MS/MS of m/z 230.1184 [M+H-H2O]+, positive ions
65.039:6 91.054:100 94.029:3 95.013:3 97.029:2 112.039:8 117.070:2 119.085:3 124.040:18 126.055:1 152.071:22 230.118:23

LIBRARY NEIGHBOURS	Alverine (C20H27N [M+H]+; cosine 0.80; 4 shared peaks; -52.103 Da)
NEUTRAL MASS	247.1208
FORMULA	C14H17NO3
FRAGMENTS	152.071 C8H10NO2+; 124.040 C6H6NO2+; 112.039 C5H6NO2+; 95.013 C5H3O2+; 91.054 C7H7+
NEUTRAL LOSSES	C6H6 (benzene) to 152.071
DIAGNOSTIC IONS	91.054 = benzyl/tropylium
RDBE	7
GROUPS	carboxylic acid; amide; benzene ring
SMILES	O=C(O)C1CC1C(=O)NCCCc1ccccc1
INSTRUMENT	Bruker timsTOF Pro 2
COLLISION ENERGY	stepped 20/40/60 eV
CCS	147.8
